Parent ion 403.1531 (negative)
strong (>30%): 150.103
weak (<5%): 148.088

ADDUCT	[M+HCOO]-
NEUTRAL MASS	358.1560
CANDIDATE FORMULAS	C14H25F3N2O3S (+3.1 ppm), C19H23ClN4O (-3.2 ppm), C16H26ClF3O3 (+7.4 ppm), C20H23FN2OS (+9.4 ppm), C12H19FN8O4 (+10.0 ppm); 73 CHNOPSFCl formulas within 10 ppm
FORMULA	C19H23ClN4O
SMILES	C1CC(c2ccn[nH]2)CCN1C(=O)NC1CC(c2ccc(Cl)cc2)C1
INSTRUMENT	Bruker timsTOF Pro 2
COLLISION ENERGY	40 eV
CCS	200.7
